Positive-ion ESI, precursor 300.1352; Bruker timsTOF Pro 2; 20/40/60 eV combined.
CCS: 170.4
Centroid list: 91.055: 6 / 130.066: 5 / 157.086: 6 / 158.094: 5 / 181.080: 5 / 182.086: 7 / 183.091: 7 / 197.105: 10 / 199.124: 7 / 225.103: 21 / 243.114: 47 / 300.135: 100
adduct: [M+H]+
formula: C16H17N3O3
smiles: Cc1ccccc1-n1ncc(C(=O)OCC(N)=O)c1C1CC1
